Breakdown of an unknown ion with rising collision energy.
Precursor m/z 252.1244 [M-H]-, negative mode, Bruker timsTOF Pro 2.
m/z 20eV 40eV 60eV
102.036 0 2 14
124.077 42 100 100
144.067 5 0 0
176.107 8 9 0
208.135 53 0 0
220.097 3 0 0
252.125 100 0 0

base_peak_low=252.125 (C13H18NO4-); base_peak_high=124.077 (C7H10NO-)
Question: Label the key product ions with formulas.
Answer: 208.135 C12H18NO2-; 124.077 C7H10NO-; 102.036 C7H4N-
Question: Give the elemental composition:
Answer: C13H19NO4
Question: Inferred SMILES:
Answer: COC1(C(=O)O)CCN(C(=O)C2CC3CC3C2)C1
Question: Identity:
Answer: 3-methoxy-1-[(1R,3r,5S)-bicyclo[3.1.0]hexane-3-carbonyl]pyrrolidine-3-carboxylic acid
